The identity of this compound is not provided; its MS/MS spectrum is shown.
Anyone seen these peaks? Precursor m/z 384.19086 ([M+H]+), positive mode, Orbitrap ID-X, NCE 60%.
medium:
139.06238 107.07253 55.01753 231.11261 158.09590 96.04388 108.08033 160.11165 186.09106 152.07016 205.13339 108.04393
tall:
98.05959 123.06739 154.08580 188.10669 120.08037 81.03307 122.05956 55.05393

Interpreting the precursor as [M+H]+ gives M = 384.19086 - 1.0073, i.e. 383.1836 Da.
Mass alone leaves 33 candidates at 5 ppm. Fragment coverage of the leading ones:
C16H26ClN7O2 -0.2 ppm, 100%
C15H26N7O3P +0.3 ppm, 100%
C14H22FN9O3 +1.6 ppm, 100%
C21H25N3O4 -2.4 ppm, 100%
C17H21N9O2 +4.6 ppm, 100%
Equal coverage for C21H25N3O4 and C17H21N9O2 in the MS/MS; the formula we report is C21H25N3O4 (-2.4 ppm, RDBE 11).
Given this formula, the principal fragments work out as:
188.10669 C12H14NO+, loss of C9H12N2O3
154.08580 C8H12NO2+, loss of C13H14N2O2
123.06739 C7H9NO+, loss of C14H17N2O3
122.05956 C7H8NO+, loss of C14H18N2O3
120.08037 C8H10N+, loss of C13H16N2O4
98.05959 C5H8NO+, loss of C16H18N2O3
81.03307 C5H5O+, loss of C16H21N3O3
Annotated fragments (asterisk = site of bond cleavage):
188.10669 *CC1CC(=O)N(c2ccc(C)cc2)C1
154.08580 *Nc1ccc(OC)c(OC)c1
120.08037 *CN(*)c1ccc(C)cc1
98.05959 *CC1CC(=O)N(*)C1
The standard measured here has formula C21H25N3O4 and structure COc1ccc(NC(=O)NCC2CC(=O)N(c3ccc(C)cc3)C2)cc1OC.
